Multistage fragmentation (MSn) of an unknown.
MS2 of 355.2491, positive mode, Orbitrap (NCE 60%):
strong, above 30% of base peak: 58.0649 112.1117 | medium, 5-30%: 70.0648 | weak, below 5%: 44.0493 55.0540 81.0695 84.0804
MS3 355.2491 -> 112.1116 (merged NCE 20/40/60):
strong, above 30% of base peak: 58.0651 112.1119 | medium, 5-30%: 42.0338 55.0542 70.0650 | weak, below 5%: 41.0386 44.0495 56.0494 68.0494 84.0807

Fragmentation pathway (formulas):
C21H31N4O+ -(C14H17N3O)-> C7H14N+
State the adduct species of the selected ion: [M+H]+. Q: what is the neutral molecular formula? C21H30N4O. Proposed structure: Cc1ccc2[nH]c(C(=O)N3CCN(CC4CCCCN4C)CC3)cc2c1.
